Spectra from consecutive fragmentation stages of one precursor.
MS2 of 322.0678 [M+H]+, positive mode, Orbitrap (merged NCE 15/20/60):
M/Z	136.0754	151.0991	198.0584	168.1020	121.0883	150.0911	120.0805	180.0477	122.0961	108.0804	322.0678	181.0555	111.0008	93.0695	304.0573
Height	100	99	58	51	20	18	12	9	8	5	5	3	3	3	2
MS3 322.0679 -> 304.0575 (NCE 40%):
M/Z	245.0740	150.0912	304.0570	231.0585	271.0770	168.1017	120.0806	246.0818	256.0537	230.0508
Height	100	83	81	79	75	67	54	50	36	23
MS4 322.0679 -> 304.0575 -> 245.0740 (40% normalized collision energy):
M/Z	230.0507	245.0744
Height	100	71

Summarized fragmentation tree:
C14H16N3O2S2+ -(H2O)-> C14H14N3OS2+ -(CHNS)-> C13H13N2OS+
Formula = C14H15N3O2S2
Smiles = COc1c(C)cnc(C[S+]([O-])c2nc3sccc3[nH]2)c1C
